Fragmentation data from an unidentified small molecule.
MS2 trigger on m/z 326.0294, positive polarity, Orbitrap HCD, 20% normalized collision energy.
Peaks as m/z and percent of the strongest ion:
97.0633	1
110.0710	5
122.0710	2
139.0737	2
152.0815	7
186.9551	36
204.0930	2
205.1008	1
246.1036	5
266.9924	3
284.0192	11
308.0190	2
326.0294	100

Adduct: [M+H]+
Neutral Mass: 325.0226
Formula: C13H13BrFN3O
Groups: amide; benzene ring; pyrazole; aryl fluoride; aryl bromide
Smiles: CC(=O)N(Cc1cc(F)ccc1Br)c1cnn(C)c1
